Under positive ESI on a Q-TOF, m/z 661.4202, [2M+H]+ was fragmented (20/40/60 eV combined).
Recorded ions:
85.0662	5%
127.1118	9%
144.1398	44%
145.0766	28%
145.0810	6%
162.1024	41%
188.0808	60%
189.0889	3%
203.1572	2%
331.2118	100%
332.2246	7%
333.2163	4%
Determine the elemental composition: C18H26N4O2
Ion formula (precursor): C36H53N8O4+
Formula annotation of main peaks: 331.2118 C18H27N4O2+; 188.0808 C10H10N3O+; 144.1398 C8H18NO+
Annotated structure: Cc1cccc2[nH]c(CNC(=O)NCCCC3CCCCO3)nc12
